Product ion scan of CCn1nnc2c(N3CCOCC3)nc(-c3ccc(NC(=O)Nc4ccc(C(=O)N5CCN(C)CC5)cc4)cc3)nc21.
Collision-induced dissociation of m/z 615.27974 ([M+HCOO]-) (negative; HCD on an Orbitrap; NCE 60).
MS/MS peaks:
moz = 195.06743 | h = 3
moz = 209.06972 | h = 6
moz = 218.12875 | h = 81
moz = 222.07687 | h = 4
moz = 238.07207 | h = 8
moz = 267.07843 | h = 3
moz = 267.11133 | h = 100
moz = 324.15704 | h = 8
